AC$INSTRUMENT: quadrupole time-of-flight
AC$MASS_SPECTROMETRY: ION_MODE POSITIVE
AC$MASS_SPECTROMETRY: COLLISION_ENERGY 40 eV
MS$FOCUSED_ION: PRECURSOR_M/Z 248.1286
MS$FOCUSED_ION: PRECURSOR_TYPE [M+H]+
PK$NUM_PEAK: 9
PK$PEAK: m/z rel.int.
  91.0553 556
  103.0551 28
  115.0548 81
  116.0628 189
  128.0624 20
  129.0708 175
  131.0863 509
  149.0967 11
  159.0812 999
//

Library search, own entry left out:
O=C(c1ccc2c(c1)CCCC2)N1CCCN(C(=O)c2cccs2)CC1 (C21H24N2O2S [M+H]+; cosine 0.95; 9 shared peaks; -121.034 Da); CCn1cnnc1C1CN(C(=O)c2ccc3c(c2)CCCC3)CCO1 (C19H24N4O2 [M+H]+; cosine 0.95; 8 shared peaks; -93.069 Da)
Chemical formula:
C14H17NO3
Report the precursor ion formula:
C14H18NO3+
Fragment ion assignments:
159.0812 C11H11O+, 131.0863 C10H11+, 129.0708 C10H9+, 116.0628 C9H8+, 91.0553 C7H7+
Predicted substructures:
carboxylic acid, amide, benzene ring
Compound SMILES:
CN(CC(=O)O)C(=O)c1ccc2c(c1)CCCC2
